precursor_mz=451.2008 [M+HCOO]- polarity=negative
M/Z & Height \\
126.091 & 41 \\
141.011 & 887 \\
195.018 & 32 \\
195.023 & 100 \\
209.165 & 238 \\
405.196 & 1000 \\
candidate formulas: C22H31ClN2O3 (+0.7 ppm), C16H31F4N2O3P (+4.3 ppm), C16H29F2N6O2P (-7.8 ppm), C22H30O7 (+8.5 ppm); 99 CHNOPSFCl formulas within 10 ppm
formula: C22H31ClN2O3
precursor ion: C23H32ClN2O5-
neutral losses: CH2O2 (formic acid from the adduct) to 405.196
smiles: Cc1cc(Cl)ccc1OC(C)C(=O)N1CCC(NC(=O)C2CCCCC2)CC1
instrument: Bruker timsTOF Pro 2
collision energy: stepped 20/40/60 eV
ccs: 216.1
